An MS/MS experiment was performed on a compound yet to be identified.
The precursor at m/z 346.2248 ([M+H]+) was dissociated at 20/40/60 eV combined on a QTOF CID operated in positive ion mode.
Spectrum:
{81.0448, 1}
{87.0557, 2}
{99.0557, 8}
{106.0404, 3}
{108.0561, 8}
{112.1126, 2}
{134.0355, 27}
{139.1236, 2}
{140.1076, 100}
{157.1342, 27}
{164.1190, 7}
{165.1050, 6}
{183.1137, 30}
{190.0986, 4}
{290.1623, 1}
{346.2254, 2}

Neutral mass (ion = [M+H]+): 346.2248 - 1.0073 = 345.2175 Da.
10 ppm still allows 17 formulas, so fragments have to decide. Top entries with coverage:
C15H28FN5O3 -0.3 ppm, 82%
C16H32N3O3P -1.8 ppm, 85%
C17H32ClN3O2 -2.3 ppm, 78%
C18H27N5O2 +3.0 ppm, 97%
C15H31N5O2S -6.7 ppm, 85%
Top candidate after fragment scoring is C18H27N5O2 at +3.0 ppm with RDBE 8.
How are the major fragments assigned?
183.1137 C9H15N2O2+, loss of C9H13N3
164.1190 C9H14N3+, loss of C9H14N2O2
157.1342 C8H17N2O+, loss of C10H11N3O
140.1076 C8H14NO+, loss of C10H14N4O
134.0355 C6H4N3O+, loss of C12H24N2O
108.0561 C5H6N3+, loss of C13H22N2O2
99.0557 C4H7N2O+, loss of C14H21N3O
Structural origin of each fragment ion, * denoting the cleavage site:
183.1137 *C(=O)NCCN1CCCCCC1=O
164.1190 *Nc1cc(C#N)cn1C(C)(C)C
157.1342 *NCCN1CCCCCC1=O
140.1076 *CCN1CCCCCC1=O
Taken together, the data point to CC(C)(C)n1cc(C#N)cc1NC(=O)NCCN1CCCCCC1=O (C18H27N5O2).
